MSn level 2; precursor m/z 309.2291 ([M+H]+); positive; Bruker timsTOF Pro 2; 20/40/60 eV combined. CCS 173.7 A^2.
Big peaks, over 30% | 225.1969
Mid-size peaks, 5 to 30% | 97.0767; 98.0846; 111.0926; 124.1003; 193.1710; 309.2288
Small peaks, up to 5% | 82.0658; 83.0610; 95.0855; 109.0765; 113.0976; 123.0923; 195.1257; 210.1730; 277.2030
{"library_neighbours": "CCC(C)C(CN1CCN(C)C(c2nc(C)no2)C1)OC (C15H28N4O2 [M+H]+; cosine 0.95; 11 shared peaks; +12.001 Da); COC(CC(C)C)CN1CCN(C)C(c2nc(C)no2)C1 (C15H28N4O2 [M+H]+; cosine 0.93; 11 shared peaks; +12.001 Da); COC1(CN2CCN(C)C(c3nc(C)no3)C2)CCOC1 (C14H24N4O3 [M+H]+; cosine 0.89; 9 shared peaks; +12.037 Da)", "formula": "C16H28N4O2", "fragments": "225.1969 C13H25N2O+, 193.1710 C12H21N2+, 124.1003 C7H12N2+, 98.0846 C5H10N2+, 97.0767 C5H9N2+", "rdbe": "5", "smiles": "COC(CN1CCN(C)C(c2nc(C)no2)C1)C1CCCC1", "name": "4-(2-cyclopentyl-2-methoxyethyl)-1-methyl-2-(3-methyl-1,2,4-oxadiazol-5-yl)piperazine"}
